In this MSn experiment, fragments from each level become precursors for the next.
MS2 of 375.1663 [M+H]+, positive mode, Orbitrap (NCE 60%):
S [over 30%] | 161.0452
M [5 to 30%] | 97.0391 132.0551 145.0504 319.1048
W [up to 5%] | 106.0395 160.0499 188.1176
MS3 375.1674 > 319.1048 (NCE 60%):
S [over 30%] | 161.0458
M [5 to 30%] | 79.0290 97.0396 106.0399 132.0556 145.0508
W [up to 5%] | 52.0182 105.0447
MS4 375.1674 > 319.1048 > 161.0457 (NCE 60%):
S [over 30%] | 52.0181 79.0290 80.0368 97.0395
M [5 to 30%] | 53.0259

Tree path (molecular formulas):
C19H19N8O+ -(C4H8)-> C15H11N8O+
1. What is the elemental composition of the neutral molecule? C19H18N8O
2. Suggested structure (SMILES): CCC(C)n1ncc2c(-c3nc(-c4cnc5cnccn45)no3)cc(C)nc21
